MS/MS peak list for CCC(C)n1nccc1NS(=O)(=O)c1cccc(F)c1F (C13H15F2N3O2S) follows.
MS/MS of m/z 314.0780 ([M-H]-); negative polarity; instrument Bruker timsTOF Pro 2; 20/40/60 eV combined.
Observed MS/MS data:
314.0779/100;294.0725/72;113.0215/25;237.0020/21;238.0094/19;250.0094/8;191.9931/8;173.0398/8;133.0334/8;93.0152/7
